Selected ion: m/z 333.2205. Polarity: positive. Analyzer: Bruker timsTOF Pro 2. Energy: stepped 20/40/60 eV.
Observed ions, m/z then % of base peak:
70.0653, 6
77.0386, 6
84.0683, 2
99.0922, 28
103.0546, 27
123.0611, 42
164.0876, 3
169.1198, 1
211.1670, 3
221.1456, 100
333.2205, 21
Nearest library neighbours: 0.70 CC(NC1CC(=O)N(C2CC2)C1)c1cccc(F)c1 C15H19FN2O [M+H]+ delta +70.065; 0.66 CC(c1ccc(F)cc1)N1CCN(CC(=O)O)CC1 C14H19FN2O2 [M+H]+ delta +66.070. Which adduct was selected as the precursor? [M+H]+. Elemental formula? C17H25FN6. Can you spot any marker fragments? 77.0386 = phenyl. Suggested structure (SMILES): CC(c1cccc(F)c1)N1CCN(Cc2nnnn2C(C)C)CC1.
